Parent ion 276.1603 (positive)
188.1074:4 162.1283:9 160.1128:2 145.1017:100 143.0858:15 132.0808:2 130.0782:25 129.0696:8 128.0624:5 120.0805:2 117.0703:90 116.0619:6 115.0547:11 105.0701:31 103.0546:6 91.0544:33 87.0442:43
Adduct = [M+H]+
Neutral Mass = 275.1521
Formula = C16H21NO3
Fragments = 145.1017 C11H13+, 117.0703 C9H9+, 87.0442 C4H7O2+
Smiles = CCC1c2ccccc2CCN1C(=O)C1COCCO1
Instrument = Bruker timsTOF Pro 2
Collision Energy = 40 eV
Ccs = 161.4
